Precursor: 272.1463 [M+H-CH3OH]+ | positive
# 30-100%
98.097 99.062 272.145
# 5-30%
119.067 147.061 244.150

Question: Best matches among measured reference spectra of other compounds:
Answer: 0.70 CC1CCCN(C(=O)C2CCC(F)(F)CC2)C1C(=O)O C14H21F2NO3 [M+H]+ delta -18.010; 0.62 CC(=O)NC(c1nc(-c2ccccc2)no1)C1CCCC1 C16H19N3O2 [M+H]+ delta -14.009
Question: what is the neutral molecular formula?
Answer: C15H23F2NO3
Question: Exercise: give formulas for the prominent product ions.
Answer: 244.150 C13H20F2NO+, 119.067 C6H9F2+, 98.097 C6H12N+
Question: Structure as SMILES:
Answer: COC(=O)C(C)N(C(=O)C1CCC(F)(F)CC1)C1CCC1
Question: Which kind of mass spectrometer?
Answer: Bruker timsTOF Pro 2
Question: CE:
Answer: stepped 20/40/60 eV
Question: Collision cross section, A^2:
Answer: 160.4
